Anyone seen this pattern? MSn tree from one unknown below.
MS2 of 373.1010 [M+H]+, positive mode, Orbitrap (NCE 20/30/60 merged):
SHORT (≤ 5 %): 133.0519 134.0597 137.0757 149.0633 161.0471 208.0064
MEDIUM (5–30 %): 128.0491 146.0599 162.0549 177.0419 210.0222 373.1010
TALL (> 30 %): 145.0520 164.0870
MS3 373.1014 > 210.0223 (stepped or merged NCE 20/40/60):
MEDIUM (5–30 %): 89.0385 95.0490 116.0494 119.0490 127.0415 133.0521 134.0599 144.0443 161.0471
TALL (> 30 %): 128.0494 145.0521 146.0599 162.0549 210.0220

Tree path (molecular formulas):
C19H18FN2O3S+ -(C10H10FN)-> C9H8NO3S+
Q: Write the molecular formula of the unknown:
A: C19H17FN2O3S
Q: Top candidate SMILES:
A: Cc1cc(F)cc2c1CN(S(=O)(=O)c1ccc3[nH]c(=O)ccc3c1)CC2
